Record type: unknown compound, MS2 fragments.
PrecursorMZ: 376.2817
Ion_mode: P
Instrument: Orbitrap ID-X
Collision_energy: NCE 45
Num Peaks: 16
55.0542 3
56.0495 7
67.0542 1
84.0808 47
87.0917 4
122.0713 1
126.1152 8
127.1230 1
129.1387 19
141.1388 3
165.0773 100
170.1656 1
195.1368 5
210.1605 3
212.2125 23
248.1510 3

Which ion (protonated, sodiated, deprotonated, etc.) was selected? [M+H]+
Neutral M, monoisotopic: 375.2747
Q: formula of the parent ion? C19H34N7O+
What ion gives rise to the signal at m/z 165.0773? C7H9N4O+
Neutral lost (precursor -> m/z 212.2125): C7H8N4O
Molecular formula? C19H33N7O
Molecular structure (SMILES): N1(C2CCN(C(=O)NC3CCc4ncnn4C3)CC2)CCN(C(C)C)CC1
